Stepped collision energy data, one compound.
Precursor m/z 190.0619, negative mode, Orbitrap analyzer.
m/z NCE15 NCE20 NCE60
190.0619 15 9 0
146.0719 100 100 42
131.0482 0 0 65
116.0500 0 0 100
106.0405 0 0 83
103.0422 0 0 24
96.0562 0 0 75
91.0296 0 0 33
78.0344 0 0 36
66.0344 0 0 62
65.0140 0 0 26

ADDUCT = [M-H]-
FRAGMENTS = 146.0719 C8H8N3-; 131.0482 C7H5N3-
FORMULA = C9H9N3O2
SMILES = Cc1cc2ncc(C(=O)O)c(C)n2n1
NAME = 2,7-dimethylpyrazolo[1,5-a]pyrimidine-6-carboxylic acid
